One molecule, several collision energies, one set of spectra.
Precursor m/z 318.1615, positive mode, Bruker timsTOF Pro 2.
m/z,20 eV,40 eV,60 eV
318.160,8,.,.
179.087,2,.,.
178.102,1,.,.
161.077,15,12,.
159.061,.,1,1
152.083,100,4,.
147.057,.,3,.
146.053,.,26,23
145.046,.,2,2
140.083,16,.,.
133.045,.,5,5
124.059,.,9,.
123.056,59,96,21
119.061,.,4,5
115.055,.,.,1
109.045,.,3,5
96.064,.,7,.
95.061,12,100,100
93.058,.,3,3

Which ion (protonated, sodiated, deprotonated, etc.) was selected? [M+H]+
Suggest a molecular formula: C17H20FN3O2
Proposed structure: Cc1cc(CC(=O)NCC2CCOC2c2ccc(F)cc2)n[nH]1
